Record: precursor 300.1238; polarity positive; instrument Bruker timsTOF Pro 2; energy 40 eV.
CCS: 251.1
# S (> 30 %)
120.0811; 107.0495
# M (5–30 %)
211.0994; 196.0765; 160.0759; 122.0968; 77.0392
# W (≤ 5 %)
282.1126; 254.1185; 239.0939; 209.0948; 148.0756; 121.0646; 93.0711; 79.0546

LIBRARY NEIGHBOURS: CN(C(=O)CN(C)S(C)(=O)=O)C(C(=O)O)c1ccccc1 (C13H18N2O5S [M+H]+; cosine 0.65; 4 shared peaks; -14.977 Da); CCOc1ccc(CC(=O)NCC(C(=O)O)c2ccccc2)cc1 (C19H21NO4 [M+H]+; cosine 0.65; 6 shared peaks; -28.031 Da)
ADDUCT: [M+H]+
CANDIDATE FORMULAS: C12H20F3NO2S (-0.5 ppm), C17H17NO4 (+2.6 ppm), C12H23F2NOS2 (-8.0 ppm), C12H15F2N5O2 (-9.6 ppm); 33 CHNOPSFCl formulas within 10 ppm
FORMULA: C17H17NO4
FRAGMENTS: 211.0994 C14H13NO+; 160.0759 C10H10NO+; 122.0968 C8H12N+; 120.0811 C8H10N+; 107.0495 C7H7O+
DIAGNOSTIC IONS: 107.0495 = hydroxybenzyl; 77.0392 = phenyl
GROUPS: carboxylic acid; amide; phenol; benzene ring
SMILES: Cc1cc(C)c(C(=O)O)cc1NC(=O)Cc1ccc(O)cc1
